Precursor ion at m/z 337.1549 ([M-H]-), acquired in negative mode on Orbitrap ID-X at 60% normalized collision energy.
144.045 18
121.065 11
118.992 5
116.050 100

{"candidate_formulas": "C14H23N6O2P (+0.5 ppm), C15H31ClN2S2 (+1.4 ppm), C20H22N2O3 (-2.6 ppm); 23 CHNOPSFCl formulas within 5 ppm", "formula": "C20H22N2O3", "fragments": "144.045 C9H6NO-, 121.065 C8H9O-, 116.050 C8H6N-", "smiles": "C(=O)(NCc1cc(C)cc(OC)c1)C1Cc2ccccc2N1C(C)=O"}
